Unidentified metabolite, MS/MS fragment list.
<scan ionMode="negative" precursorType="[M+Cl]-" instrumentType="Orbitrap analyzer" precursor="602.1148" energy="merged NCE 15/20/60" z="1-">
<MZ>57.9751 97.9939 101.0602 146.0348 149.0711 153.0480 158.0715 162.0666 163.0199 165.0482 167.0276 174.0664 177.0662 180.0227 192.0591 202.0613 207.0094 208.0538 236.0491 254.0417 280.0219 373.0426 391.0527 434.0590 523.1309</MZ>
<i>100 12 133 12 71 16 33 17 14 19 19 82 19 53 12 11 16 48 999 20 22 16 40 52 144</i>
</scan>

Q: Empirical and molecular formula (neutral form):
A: C23H29N5O8S2
Q: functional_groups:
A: ester; amide; lactam; carbamate; thioether; thiazole
Q: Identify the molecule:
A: Cefcapene pivoxil
Q: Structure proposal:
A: CCC=C(C(=O)NC1C(=O)N2C(C(=O)OCOC(=O)C(C)(C)C)=C(COC(N)=O)CSC12)c1csc(N)n1
